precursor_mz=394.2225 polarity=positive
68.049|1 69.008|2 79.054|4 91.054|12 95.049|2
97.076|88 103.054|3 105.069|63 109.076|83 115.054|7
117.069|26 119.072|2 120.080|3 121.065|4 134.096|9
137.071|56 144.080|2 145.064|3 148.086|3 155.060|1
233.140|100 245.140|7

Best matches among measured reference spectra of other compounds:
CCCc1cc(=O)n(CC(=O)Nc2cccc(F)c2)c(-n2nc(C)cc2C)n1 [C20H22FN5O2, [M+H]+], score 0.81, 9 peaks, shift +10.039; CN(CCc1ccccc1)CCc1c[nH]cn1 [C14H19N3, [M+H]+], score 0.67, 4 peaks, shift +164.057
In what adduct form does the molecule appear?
[M+H]+
Elemental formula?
C22H27N5O2
If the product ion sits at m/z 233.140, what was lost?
C10H11NO
Which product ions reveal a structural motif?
91.054 = benzyl/tropylium
Proposed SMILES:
CCCc1cc(=O)n(CC(=O)NCCc2ccccc2)c(-n2nc(C)cc2C)n1
Instrument:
Orbitrap ID-X
CE:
NCE 60
